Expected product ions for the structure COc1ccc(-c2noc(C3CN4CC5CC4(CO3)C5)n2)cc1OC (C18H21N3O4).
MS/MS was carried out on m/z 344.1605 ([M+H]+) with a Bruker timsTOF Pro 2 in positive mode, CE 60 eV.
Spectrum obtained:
        n        mz intensity annotation
        1   77.0395        44     C6H5+
        2   79.0550        35     C6H7+
        3   82.0660        71    C5H8N+
        4   94.0659        49    C6H8N+
        5  108.0814        36   C7H10N+
        6  110.0971       100   C7H12N+
        7  125.0604        41   C7H9O2+
        8  177.0662        40 C9H9N2O2+
Collision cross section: 194.6
